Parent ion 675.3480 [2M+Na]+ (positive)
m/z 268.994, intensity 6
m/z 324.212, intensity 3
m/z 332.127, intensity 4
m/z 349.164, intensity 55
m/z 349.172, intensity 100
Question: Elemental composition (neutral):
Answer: C20H23FN2O
Question: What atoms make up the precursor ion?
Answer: C40H46F2N4NaO2+
Question: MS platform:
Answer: Bruker timsTOF Pro 2
Question: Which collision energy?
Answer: 60 eV
Question: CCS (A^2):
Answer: 256.4
